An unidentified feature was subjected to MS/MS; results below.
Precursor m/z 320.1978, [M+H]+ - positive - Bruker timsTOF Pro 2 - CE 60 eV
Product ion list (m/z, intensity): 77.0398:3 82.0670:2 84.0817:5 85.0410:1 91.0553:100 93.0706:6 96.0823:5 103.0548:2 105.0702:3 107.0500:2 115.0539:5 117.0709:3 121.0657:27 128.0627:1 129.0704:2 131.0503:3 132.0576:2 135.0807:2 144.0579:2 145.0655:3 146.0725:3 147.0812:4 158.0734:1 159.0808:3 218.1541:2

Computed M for [M+H]+: 320.1978 - 1.0073 = 319.1905
Exam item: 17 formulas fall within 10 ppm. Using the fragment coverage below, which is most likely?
C17H25N3O3 +2.9 ppm, 100%
C15H22FN7 -4.9 ppm, 98%
C10H22FN9O2 +7.8 ppm, 92%
C12H23F2N7O -8.4 ppm, 89%
C22H25NO -9.7 ppm, 99%
Candidates C17H25N3O3 and C22H25NO share identical fragment coverage; final call C17H25N3O3 (+2.9 ppm, RDBE 7).
Interpreting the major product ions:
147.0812 C10H11O+, loss of C7H15N3O2
121.0657 C8H9O+, loss of C9H17N3O2
115.0539 C9H7+, loss of C8H19N3O3
96.0823 C6H10N+, loss of C11H16N2O3
93.0706 C7H9+, loss of C10H17N3O3
91.0553 C7H7+, loss of C10H19N3O3; benzyl/tropylium
84.0817 C5H10N+, loss of C12H16N2O3; tetrahydropyridinium (piperidine type)
Name: 1-(2-{3-[(2-methoxyphenyl)methyl]piperidin-1-yl}acetyl)-3-methylurea; Formula: C17H25N3O3; SMILES: CNC(=O)NC(=O)CN1CCCC(Cc2ccccc2OC)C1
